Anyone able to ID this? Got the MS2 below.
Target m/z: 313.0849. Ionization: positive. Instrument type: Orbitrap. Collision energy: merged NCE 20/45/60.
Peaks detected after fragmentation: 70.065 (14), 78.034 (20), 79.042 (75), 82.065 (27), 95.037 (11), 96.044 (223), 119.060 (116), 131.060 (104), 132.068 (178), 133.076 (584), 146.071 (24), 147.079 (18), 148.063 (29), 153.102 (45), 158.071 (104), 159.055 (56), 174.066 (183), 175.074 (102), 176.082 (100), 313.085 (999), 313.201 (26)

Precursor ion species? [M+H]+. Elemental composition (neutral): C16H13ClN4O. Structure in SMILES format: Cc1nc2ccccn2c1C(=O)NN=Cc1ccccc1Cl.
